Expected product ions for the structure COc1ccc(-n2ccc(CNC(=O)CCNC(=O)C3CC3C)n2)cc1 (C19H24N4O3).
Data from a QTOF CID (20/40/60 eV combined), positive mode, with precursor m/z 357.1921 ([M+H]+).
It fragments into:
Minor (0-5%): m/z 112.076 129.058 132.045 143.061 144.069 145.053 155.061 160.076 171.056 258.123 275.151
Intermediate (5-30%): m/z 83.049 154.087 156.069 172.063 204.114 357.193
Dominant (30-100%): m/z 187.087
Collision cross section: 180.8
